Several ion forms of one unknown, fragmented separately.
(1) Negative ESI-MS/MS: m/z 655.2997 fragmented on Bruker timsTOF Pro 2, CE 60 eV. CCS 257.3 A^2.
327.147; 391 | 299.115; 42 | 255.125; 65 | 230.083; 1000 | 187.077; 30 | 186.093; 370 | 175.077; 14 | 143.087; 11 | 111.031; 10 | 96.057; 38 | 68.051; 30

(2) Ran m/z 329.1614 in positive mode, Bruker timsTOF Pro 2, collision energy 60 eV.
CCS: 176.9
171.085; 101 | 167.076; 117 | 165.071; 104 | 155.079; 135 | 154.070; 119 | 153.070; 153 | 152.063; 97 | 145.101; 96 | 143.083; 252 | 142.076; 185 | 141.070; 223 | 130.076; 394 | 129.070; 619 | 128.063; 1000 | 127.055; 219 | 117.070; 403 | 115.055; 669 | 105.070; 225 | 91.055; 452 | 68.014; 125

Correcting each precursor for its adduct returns 328.1535 from 655.2997 as [2M-H]-; 328.1541 from 329.1614 as [M+H]+.
Formula: C17H20N4O3
Fragments: from the [M+H]+ precursor, 129.070 C10H9+; 128.063 C10H8+; 117.070 C9H9+; 115.055 C9H7+; 91.055 C7H7+
Smiles: CCn1nncc1C(=O)NCC1CCCc2ccc(C(=O)O)cc21
